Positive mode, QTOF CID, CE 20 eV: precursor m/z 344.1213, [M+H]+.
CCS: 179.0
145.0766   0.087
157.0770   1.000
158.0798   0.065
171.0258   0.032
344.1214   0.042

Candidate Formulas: C18H15F2N3O2 (+2.3 ppm), C8H22ClN9S2 (+3.5 ppm), C9H18F5N3O5 (-7.7 ppm); 69 CHNOPSFCl formulas within 10 ppm
Formula: C18H15F2N3O2
Fragments: 171.0258 C8H5F2O2+
Smiles: O=C(NCc1ccc(-n2cccn2)cc1)c1ccccc1OC(F)F
